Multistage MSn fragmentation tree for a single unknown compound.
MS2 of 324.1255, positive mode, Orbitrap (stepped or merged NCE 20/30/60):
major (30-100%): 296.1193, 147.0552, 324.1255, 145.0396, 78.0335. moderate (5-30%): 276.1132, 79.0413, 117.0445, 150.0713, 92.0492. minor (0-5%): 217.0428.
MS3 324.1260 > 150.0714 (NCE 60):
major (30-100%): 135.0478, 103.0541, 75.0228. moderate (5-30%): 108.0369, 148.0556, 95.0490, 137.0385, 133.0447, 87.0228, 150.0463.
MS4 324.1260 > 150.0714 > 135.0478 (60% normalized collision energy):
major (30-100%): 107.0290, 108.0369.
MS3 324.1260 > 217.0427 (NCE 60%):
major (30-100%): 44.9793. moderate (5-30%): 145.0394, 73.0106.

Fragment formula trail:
C17H15FN5O+ -(C8H6N4O)-> C9H9FN+ -(CH3)-> C8H6FN+
adduct: [M+H]+
formula: C17H14FN5O
smiles: O=C(c1cncc(-n2ccnn2)c1)N1CCCc2ccc(F)cc21
